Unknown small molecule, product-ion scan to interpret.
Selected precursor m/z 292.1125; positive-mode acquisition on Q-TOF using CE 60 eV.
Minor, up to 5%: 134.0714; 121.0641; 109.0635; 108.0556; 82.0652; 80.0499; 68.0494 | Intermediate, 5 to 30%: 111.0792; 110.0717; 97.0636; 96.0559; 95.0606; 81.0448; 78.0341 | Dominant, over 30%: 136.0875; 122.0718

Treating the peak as [M+H]+ leaves a neutral of 292.1125 - 1.0073 = 291.1052 Da.
Elemental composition C14H17N3O2S (+3.7 ppm, RDBE 8), picked from 37 formulas within 10 ppm.
Interpreting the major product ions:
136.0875 C7H10N3+, loss of C7H8O2S
122.0718 C6H8N3+, loss of C8H10O2S
110.0717 C5H8N3+, loss of C9H10O2S
96.0559 C4H6N3+, loss of C10H12O2S
81.0448 C4H5N2+, loss of C10H13NO2S
Putative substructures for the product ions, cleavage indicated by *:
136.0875 *Cc1nnc(C2CC2)n1C
122.0718 *c1nnc(C2CC2)n1C
110.0717 *c1nnc(C2CC2)n1*
96.0559 *Cc1nnc(*)n1C
The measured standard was 3-cyclopropyl-4-methyl-5-[(3-methylbenzenesulfonyl)methyl]-4H-1,2,4-triazole (C14H17N3O2S), SMILES C1CC1c1nnc(CS(=O)(=O)c2cccc(C)c2)n1C.
